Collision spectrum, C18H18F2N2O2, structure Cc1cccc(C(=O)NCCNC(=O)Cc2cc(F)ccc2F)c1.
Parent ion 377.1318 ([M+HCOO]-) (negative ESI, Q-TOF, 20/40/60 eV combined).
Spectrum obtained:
331.126:100[C18H17F2N2O2-] 311.118:74[C18H16FN2O2-] 127.036:64[C7H5F2-] 203.084:34 107.030:21[C7H4F-] 127.040:18 150.034:11 311.125:10 177.100:7 312.139:5 107.033:5 203.079:5 150.038:3
